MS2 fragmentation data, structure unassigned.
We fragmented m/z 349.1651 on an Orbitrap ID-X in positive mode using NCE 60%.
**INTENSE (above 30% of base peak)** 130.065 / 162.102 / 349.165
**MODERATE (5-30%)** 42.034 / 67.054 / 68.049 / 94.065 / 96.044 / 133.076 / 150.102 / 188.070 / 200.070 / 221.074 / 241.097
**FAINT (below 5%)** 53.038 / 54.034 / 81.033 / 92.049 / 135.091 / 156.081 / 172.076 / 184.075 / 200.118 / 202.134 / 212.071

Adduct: [M+H]+
Neutral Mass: 348.1586
Formula: C20H20N4O2
Groups: imide; benzene ring; pyrrolidine; pyrimidine
Smiles: Cc1cc(N2CC3C(=O)N(c4ccccc4)C(=O)C3C2)nc(C2CC2)n1
